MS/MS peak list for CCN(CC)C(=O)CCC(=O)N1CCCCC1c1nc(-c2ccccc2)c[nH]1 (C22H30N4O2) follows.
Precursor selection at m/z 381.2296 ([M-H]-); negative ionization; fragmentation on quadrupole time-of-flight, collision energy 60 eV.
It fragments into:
# LARGE, over 30%
98.025 143.062 156.070 182.085 226.135
# MEDIUM, 5 to 30%
70.029 169.077 193.078 209.108
# SMALL, up to 5%
116.049 183.084 224.118
Collision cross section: 196.1
